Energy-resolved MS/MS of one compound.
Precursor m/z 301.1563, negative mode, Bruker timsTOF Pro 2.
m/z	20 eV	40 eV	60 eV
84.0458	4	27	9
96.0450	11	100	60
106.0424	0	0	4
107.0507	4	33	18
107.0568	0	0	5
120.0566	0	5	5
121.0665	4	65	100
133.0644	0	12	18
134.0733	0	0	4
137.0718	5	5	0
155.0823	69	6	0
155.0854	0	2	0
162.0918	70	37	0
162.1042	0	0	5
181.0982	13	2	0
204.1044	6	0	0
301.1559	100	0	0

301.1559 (C17H21N2O3-) dominates at low energy and 121.0665 (C8H9O-) at high energy.
1. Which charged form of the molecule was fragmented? [M-H]-
2. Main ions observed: 181.0982 C9H13N2O2-; 162.0918 C10H12NO-; 155.0823 C7H11N2O2-; 133.0644 C9H9O-; 121.0665 C8H9O-; 107.0507 C7H7O-; 96.0450 C5H6NO-; 84.0458 C4H6NO-
3. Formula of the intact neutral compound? C17H22N2O3
4. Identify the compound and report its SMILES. Cc1cccc2c1OCC(NC(=O)CC1CCCC(=O)N1)C2
